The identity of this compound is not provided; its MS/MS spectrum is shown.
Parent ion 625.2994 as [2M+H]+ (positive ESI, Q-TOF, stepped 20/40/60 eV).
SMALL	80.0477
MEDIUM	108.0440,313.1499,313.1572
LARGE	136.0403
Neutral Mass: 312.1474
Precursor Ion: C36H41N4O6+
Fragments: 136.0403 C7H6NO2+, 108.0440 C6H6NO+
Formula: C18H20N2O3
Smiles: O=C(Cn1ccccc1=O)Nc1cccc(OC2CCCC2)c1
